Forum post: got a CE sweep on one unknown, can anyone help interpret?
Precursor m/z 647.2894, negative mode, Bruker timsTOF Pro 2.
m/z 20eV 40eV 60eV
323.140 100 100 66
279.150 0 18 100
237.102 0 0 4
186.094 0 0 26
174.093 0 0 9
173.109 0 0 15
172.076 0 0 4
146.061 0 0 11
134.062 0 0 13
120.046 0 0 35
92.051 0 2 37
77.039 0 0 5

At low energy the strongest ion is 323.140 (C19H19N2O3-), but at high energy 279.150 (C18H19N2O-) outgrows it.
Adduct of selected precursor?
[2M-H]-
Note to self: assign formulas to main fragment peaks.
323.140 C19H19N2O3-; 279.150 C18H19N2O-; 186.094 C12H12NO-; 173.109 C11H13N2-; 146.061 C9H8NO-; 134.062 C8H8NO-; 120.046 C7H6NO-; 92.051 C6H6N-
Provide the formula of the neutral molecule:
C19H20N2O3
Which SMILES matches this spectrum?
OC(=O)c1cccc(C(=O)N2CCCC(Nc3ccccc3)C2)c1
